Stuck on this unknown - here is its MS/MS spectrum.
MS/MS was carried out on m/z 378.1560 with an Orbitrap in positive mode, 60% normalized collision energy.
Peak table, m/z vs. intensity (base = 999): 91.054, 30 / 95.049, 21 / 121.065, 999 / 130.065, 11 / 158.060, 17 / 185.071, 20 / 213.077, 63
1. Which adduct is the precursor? [M+H]+
2. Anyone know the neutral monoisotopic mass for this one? 377.1488
3. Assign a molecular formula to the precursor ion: C20H20N5O3+
4. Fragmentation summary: 121.065 C8H9O+; 91.054 C7H7+
5. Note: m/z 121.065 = C8H9O+
6. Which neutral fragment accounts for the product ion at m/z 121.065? C12H11N5O2
7. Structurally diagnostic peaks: 121.065 = methoxybenzyl; 91.054 = benzyl/tropylium
8. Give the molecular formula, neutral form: C20H19N5O3
9. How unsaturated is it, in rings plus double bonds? 14
10. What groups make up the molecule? methoxy, aniline nitrogen, benzene ring, pyrazole, pyrimidine
11. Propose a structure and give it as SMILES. Cn1c(=O)c2c(Nc3ccccc3)[nH]nc2n(Cc2ccc(OC)cc2)c1=O
